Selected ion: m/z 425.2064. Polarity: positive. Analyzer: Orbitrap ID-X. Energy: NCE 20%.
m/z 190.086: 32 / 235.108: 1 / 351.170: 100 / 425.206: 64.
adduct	[M+H]+
neutral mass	424.1998
formula	C24H28N2O5
class	Organic acids and derivatives > Carboxylic acids and derivatives > Amino acids, peptides, and analogues
smiles	N1(CC(=O)O)C(=O)C(NC(CCc2ccccc2)C(=O)OCC)CCc2ccccc21
name	benazepril
